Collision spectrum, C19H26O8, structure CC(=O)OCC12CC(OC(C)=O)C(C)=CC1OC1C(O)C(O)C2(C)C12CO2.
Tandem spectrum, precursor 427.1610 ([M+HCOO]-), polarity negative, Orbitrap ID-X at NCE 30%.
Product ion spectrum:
44.9978[999] "CHO2-"
249.1341[28]
265.1433[517] "C15H21O4-"
